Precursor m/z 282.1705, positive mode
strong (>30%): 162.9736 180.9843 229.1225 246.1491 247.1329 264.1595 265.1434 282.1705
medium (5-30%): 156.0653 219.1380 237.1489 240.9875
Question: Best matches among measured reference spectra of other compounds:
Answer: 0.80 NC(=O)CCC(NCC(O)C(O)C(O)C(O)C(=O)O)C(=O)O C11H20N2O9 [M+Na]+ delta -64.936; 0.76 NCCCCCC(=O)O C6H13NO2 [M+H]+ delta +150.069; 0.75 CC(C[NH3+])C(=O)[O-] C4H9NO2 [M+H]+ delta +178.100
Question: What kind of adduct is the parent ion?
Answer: [M+H]+
Question: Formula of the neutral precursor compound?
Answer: C15H23NO4
Question: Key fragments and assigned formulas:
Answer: 265.1434 C15H21O4+; 264.1595 C15H22NO3+; 247.1329 C15H19O3+; 246.1491 C15H20NO2+; 237.1489 C14H21O3+; 229.1225 C15H17O2+; 219.1380 C14H19O2+
Question: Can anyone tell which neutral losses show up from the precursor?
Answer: H3N (ammonia) to 265.1434, H2O (water) to 264.1595, H4O2 (two waters) to 246.1491, CH3NO (formamide (or NH3 + CO)) to 237.1489
Question: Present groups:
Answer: carboxylic acid; amide; ketone
Question: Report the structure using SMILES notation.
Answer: CC1CC(=CCC(CC(N)=O)CC(=O)O)C(=O)C(C)C1
Question: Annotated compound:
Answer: Secocycloheximide A
Question: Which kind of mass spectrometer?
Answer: Orbitrap ID-X
Question: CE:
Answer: 15% (normalized)
